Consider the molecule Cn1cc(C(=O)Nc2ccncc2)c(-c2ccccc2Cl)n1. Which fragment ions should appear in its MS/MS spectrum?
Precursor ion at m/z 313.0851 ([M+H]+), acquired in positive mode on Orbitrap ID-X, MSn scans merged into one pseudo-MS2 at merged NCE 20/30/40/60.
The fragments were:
above 30% of base peak	219.0321 [C11H8ClN2O+]
5-30%	42.0339	96.0443	122.9995	150.0105	178.0054	184.0632	313.0853 [C16H14ClN4O+]
below 5%	54.0338	128.0620	155.0603 [C10H7N2+]	156.0681 [C10H8N2+]	163.9898	183.0553 [C11H7N2O+]
